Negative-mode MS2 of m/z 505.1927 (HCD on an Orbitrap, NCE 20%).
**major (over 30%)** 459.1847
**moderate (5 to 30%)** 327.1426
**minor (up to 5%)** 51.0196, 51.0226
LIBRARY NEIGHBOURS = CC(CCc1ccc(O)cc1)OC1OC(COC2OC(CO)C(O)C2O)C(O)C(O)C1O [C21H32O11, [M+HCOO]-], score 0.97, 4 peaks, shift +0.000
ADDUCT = [M+HCOO]-
FORMULA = C21H32O11
CLASS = Fatty Acyls / Fatty acyl glycosides
SMILES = C(CC(C)OC1OC(COC2OCC(O)(CO)C2O)C(O)C(O)C1O)c1ccc(O)cc1
